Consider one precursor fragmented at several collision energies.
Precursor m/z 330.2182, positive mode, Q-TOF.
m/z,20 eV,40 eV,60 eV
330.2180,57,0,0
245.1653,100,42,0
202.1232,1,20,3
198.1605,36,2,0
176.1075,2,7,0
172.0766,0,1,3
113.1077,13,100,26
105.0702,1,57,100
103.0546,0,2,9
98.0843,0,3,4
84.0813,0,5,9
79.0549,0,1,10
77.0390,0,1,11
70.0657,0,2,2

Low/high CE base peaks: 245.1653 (C15H21N2O+) / 105.0702 (C8H9+).
Q: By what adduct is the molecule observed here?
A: [M+H]+
Q: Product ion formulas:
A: 245.1653 C15H21N2O+, 202.1232 C13H16NO+, 198.1605 C10H20N3O+, 113.1077 C6H13N2+, 105.0702 C8H9+, 79.0549 C6H7+, 77.0390 C6H5+
Q: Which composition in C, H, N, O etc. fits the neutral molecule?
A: C19H27N3O2
Q: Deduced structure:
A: C=CCNC(=O)C(C)N1CCN(C(=O)Cc2ccccc2C)CC1
